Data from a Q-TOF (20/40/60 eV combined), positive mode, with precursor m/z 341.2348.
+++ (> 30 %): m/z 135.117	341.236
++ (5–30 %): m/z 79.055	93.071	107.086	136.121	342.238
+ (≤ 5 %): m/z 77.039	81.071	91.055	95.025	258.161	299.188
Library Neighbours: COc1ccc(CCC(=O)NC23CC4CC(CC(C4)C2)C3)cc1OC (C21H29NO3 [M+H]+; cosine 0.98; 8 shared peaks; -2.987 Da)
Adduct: [M+H]+
Formula: C20H28N4O
Fragments: 135.117 C10H15+; 107.086 C8H11+; 93.071 C7H9+; 79.055 C6H7+
Smiles: CC(C)n1nccc1C(=O)N(CCC#N)C12CC3CC(CC(C3)C1)C2
